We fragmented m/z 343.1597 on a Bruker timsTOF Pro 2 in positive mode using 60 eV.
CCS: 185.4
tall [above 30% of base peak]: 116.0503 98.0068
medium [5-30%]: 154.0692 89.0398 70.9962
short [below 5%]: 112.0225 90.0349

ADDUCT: [M+H]+
NEUTRAL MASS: 342.1514
CANDIDATE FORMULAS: C18H22N4OS (+2.9 ppm), C13H28FN2O3PS (-5.3 ppm), C17H21F3N2O2 (-9.0 ppm); 55 CHNOPSFCl formulas within 10 ppm
FORMULA: C18H22N4OS
SMILES: C(C)(C)(C)c1nc(CNC(=O)N(C)Cc2ccc(C#N)cc2)cs1
